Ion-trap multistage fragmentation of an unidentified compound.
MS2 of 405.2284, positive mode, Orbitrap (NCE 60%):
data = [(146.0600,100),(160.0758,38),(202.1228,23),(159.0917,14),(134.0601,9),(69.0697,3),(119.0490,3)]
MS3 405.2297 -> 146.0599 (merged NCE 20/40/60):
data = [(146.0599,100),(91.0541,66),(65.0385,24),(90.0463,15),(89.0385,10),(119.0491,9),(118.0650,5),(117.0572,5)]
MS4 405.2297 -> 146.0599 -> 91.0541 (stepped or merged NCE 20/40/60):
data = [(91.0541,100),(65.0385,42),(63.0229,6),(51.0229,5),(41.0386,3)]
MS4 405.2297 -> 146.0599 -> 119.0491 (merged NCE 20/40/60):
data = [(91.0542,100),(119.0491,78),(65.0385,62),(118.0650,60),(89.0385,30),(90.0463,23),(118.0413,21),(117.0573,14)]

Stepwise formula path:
C24H29N4O2+ -(C15H21N3O)-> C9H8NO+ -(C2HNO)-> C7H7+
C24H29N4O2+ -(C15H21N3O)-> C9H8NO+ -(CHN)-> C8H7O+
{"adduct": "[M+H]+", "formula": "C24H28N4O2", "smiles": "CC(C)CC(C(=O)NCCCc1nc2ccccc2[nH]1)N1Cc2ccccc2C1=O", "name": "N-[3-(1H-benzimidazol-2-yl)propyl]-4-methyl-2-(1-oxo-1,3-dihydro-2H-isoindol-2-yl)pentanamide"}
